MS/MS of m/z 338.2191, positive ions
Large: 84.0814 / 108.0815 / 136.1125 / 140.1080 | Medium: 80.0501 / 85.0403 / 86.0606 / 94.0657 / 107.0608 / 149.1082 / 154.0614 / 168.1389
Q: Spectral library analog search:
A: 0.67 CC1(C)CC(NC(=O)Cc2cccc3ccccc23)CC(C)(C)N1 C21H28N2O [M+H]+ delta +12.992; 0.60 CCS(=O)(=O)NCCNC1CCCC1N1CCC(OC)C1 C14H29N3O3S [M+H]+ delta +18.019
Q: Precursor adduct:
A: [M+H]+
Q: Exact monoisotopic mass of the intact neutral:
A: 337.2114
Q: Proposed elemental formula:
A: C16H27N5O3
Q: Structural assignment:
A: C1CC(OC)CN1C1CCCC1NC(=O)c1cn(CCOC)nn1
Q: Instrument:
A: Bruker timsTOF Pro 2
Q: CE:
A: 60 eV
Q: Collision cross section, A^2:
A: 185.0
